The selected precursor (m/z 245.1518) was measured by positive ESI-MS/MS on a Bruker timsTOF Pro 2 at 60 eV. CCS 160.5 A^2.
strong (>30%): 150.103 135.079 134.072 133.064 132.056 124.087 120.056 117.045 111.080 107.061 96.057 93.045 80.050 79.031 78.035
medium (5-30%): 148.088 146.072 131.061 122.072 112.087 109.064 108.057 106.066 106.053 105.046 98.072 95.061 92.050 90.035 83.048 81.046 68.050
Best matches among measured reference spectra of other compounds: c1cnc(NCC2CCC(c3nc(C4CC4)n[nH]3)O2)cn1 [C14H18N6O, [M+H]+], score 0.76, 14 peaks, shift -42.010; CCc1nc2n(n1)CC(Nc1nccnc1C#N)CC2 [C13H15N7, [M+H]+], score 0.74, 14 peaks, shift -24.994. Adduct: [M+H]+. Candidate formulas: C12H16N6 (+3.6 ppm), C6H18F2N6O2 (-5.8 ppm), C11H20N2O4 (+9.1 ppm); 8 CHNOPSFCl formulas within 10 ppm. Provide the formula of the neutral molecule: C12H16N6. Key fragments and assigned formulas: 150.103 C8H12N3+; 135.079 C7H9N3+; 134.072 C7H8N3+; 133.064 C7H7N3+; 132.056 C7H6N3+; 120.056 C6H6N3+; 107.061 C6H7N2+; 79.031 C4H3N2+. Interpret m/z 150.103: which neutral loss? C4H5N3. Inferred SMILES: CCc1nc2n(n1)CC(Nc1cnccn1)CC2. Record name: N-{2-ethyl-5H,6H,7H,8H-[1,2,4]triazolo[1,5-a]pyridin-6-yl}pyrazin-2-amine.
